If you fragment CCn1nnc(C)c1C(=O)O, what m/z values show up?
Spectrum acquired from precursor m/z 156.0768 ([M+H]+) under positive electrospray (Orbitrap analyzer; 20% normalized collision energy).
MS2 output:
large, above 30% of base peak	128.045 [C4H6N3O2+] 156.077 [C6H10N3O2+]
medium, 5-30%	42.034 69.008 83.012 110.035 [C4H4N3O+]
